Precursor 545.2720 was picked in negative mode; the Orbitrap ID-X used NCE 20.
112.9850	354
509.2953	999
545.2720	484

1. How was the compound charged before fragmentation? [M+Cl]-
2. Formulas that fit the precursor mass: C21H46N6O4S2 (+0.8 ppm), C24H46O11 (-2.8 ppm), C28H47Cl2F3 (+3.7 ppm); 70 CHNOPSFCl formulas within 5 ppm
3. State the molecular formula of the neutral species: C24H46O11
4. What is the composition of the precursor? C24H46ClO11-
5. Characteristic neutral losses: ClH (hydrogen chloride) to 509.2953
6. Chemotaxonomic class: Lipids and lipid-like molecules > Fatty Acyls > Fatty acyl glycosides
7. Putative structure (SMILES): CCCCCCCCCCCCOC1OC(CO)C(OC2OC(CO)C(O)C(O)C2O)C(O)C1O
